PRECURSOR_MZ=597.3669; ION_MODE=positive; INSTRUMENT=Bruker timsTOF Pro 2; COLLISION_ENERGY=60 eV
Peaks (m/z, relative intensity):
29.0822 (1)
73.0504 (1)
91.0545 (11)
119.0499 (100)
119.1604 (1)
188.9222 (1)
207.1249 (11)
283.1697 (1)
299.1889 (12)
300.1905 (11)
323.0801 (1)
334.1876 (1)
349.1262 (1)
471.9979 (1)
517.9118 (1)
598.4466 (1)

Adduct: [2M+H]+
Precursor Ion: C34H45N8O2+
Formula: C17H22N4O
Groups: amide, benzene ring, piperidine
Smiles: CCn1cnnc1C1CCN(C(=O)c2ccccc2C)CC1
